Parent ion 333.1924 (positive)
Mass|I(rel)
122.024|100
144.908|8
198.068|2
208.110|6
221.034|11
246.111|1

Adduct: [M+H]+
Formula: C17H24N4O3
Fragments: 208.110 C10H14N3O2+, 122.024 C6H4NO2+
Smiles: C1CCC(NC(=O)N2CCN(C(=O)c3ccc(O)nc3)CC2)CC1
Instrument: Bruker timsTOF Pro 2
Collision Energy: 20/60 eV combined
Ccs: 207.0
